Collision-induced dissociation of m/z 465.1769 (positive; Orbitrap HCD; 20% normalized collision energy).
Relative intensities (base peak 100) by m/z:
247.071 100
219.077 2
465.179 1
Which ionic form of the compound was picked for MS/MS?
[M+H]+
Theoretical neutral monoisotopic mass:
464.1696
Formula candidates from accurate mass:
C24H24N4O6 (+0.1 ppm), C21H34Cl2F4S (+0.4 ppm), C22H24ClF3N6 (-1.5 ppm), C27H29ClN2OS (+1.5 ppm), C14H34Cl2N8OS2 (+4.8 ppm); 136 CHNOPSFCl formulas within 5 ppm
Best-fit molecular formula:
C24H24N4O6
Major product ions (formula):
247.071 C12H11N2O4+
Which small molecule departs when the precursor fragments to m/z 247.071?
C12H14N2O2
Q: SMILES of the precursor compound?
COC(=O)C(Cc1c[nH]c2ccccc12)NC(=O)Cn1cnc2cc(OC)c(OC)cc2c1=O
